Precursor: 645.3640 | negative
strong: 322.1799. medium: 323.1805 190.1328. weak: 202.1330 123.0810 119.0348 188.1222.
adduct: [2M-H]-
neutral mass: 323.1858
formula: C17H21N7
fragments: 322.1799 C17H20N7-
name: 3-[(3R,4R)-3-cyclopropyl-4-[3-(propan-2-yl)-1H-1,2,4-triazol-5-yl]pyrrolidin-1-yl]pyrazine-2-carbonitrile
smiles: CC(C)c1n[nH]c(C2CN(c3nccnc3C#N)CC2C2CC2)n1
instrument: Bruker timsTOF Pro 2
collision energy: stepped 20/40/60 eV
ccs: 256.1
